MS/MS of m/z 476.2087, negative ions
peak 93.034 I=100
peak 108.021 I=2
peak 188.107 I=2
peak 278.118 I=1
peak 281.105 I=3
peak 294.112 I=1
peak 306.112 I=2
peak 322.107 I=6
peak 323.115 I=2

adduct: [M-H]-
formula: C28H31NO6
smiles: COc1ccc(C2C(C(=O)OCCOc3ccccc3)=C(C)NC3=C2C(=O)CC(C)(C)C3)cc1O
instrument: Orbitrap ID-X
collision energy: 60% (normalized)
